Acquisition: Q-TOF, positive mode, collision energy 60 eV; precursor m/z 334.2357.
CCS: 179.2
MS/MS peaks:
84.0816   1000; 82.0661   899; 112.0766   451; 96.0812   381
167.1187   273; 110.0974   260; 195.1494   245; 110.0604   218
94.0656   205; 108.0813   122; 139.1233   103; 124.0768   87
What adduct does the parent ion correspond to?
[M+H]+
Neutral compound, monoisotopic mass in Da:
333.2277
What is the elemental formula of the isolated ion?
C16H28N7O+
Assign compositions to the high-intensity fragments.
167.1187 C9H15N2O+, 112.0766 C6H10NO+, 96.0812 C6H10N+, 84.0816 C5H10N+, 82.0661 C5H8N+
What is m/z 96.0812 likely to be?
C6H10N+
Neutral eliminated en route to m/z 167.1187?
C7H13N5
MolecularFormula:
C16H27N7O
Ring/double-bond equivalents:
7
Substructures:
amide; tertiary amine; pyrrolidine
Candidate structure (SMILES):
n1nn(C)nc1CN1CCC2(CCN(C(=O)C3CCN(C)C3)C2)C1
